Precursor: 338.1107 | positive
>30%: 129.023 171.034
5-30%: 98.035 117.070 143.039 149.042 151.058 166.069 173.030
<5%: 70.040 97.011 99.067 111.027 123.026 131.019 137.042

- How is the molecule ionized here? [M+H]+
- Possible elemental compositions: C14H25ClNO2PS (+0.6 ppm), C14H19N5OS2 (+1.0 ppm), C19H16FN3S (-4.4 ppm), C10H19N5O6S (-6.5 ppm); 71 CHNOPSFCl formulas within 10 ppm
- Elemental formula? C14H19N5OS2
- Report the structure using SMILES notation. CCC1c2ccsc2CCN1C(=O)CSc1nnc(N)n1C
- Which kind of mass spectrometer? Bruker timsTOF Pro 2
- Energy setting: 40 eV
- Collision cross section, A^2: 180.4
